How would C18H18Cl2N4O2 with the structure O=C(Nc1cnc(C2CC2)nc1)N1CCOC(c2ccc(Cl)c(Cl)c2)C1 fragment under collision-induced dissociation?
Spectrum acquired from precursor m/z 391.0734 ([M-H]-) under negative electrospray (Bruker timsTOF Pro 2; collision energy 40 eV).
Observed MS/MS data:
Intense (over 30%): 134.0722 [C7H8N3-]; 200.0037 [C9H8Cl2N-]
Moderate (5 to 30%): 107.0616 [C6H7N2-]; 158.9773 [C7H5Cl2-]; 173.9648; 186.9718 [C8H5Cl2O-]; 230.0145 [C10H10Cl2NO-]
Faint (up to 5%): 84.0459 [C4H6NO-]; 144.9613 [C6H3Cl2-]; 185.9880 [C8H6Cl2N-]; 227.9980 [C10H8Cl2NO-]
